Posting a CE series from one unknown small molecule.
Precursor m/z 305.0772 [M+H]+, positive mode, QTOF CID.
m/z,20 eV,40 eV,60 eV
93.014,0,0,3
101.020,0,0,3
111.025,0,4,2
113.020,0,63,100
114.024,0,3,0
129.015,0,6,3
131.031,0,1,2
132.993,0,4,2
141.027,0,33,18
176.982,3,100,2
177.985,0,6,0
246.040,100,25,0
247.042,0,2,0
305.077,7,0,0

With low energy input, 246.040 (C10H10F2NO2S+) is the prominent product ion; with high energy input, 113.020 (C6H3F2+) is.
Formula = C12H14F2N2O3S
Smiles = c1(F)c(F)cccc1S(=O)(=O)N1CCCC1C(=O)NC
